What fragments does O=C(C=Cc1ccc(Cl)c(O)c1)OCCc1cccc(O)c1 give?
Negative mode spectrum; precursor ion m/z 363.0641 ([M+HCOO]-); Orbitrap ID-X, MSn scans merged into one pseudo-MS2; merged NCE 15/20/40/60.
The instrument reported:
- [317.0583, 100] C17H14ClO4-
- [197.0008, 68] C9H6ClO3-
- [153.0111, 48] C8H6ClO-
- [117.0345, 29] C8H5O-
- [89.0396, 12] C7H5-
